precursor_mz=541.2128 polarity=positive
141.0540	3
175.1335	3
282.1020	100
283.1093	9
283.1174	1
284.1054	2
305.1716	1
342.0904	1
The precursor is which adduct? [2M+Na]+. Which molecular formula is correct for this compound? C14H14FN3O. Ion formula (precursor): C28H28F2N6NaO2+. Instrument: Bruker timsTOF Pro 2. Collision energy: 20/40/60 eV combined. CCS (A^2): 224.5.
